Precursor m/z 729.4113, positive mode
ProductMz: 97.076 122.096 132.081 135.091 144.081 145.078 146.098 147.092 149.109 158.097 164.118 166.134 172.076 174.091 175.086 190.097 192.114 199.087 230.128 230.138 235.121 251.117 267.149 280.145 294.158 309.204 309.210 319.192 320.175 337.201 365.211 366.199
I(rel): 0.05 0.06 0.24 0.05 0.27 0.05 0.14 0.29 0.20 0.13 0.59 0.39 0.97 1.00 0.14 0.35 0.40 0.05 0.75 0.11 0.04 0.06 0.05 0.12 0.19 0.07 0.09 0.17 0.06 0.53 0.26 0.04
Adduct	[2M+H]+
Formula	C20H24N6O
Fragments	365.211 C20H25N6O+; 192.114 C10H14N3O+; 190.097 C10H12N3O+; 166.134 C9H16N3+; 164.118 C9H14N3+; 149.109 C9H13N2+; 147.092 C9H11N2+; 132.081 C9H10N+
Smiles	Cc1cccc(-n2nnc(C(=O)N3CCCC(c4cc(C)n[nH]4)C3)c2C)c1
Instrument	Bruker timsTOF Pro 2
Collision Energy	60 eV
Ccs	263.0
